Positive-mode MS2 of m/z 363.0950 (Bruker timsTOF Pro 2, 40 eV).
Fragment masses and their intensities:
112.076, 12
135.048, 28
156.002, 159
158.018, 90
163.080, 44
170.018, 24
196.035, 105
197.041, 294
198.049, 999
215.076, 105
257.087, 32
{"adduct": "[M+H]+", "candidate_formulas": "C11H19ClF3N4O2P (-2.5 ppm), C15H20ClFN2O3S (+2.8 ppm), C10H20F2N4O4S2 (-4.6 ppm), C23H19ClS (-5.2 ppm); 132 CHNOPSFCl formulas within 10 ppm", "formula": "C15H20ClFN2O3S", "fragments": "215.076 C10H13ClFN2+; 198.049 C10H10ClFN+; 158.018 C7H6ClFN+; 156.002 C7H4ClFN+", "smiles": "CC(C)S(=O)(=O)CC(=O)NC1CCN(c2ccc(F)c(Cl)c2)C1", "name": "N-[1-(3-chloro-4-fluorophenyl)pyrrolidin-3-yl]-2-(propane-2-sulfonyl)acetamide"}
